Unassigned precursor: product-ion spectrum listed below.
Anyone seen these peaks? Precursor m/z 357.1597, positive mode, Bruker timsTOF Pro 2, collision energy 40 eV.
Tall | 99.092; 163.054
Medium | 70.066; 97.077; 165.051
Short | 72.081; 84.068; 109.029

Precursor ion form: [M+H]+
Give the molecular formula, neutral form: C15H24N4O4S
Structure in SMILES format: Cc1ccoc1C(=O)N1CCN(S(=O)(=O)N2CCN(C)CC2)CC1
